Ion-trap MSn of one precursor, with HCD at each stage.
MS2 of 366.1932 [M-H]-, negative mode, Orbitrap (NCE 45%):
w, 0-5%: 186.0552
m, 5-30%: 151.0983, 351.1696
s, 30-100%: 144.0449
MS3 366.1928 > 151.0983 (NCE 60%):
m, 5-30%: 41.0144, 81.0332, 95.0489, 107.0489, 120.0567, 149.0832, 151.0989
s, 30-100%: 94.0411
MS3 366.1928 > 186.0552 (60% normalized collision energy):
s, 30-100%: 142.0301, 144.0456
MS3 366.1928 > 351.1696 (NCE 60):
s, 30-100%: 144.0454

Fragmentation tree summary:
C20H24N5O2- -(C13H13NO2)-> C7H11N4-
C20H24N5O2- -(C9H16N4)-> C11H8NO2-
C20H24N5O2- -(CH3)-> C19H21N5O2-
Question: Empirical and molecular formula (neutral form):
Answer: C20H25N5O2
Question: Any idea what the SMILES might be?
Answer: CCn1cnnc1C1CCN(C(=O)Cc2c[nH]c3ccc(OC)cc23)CC1
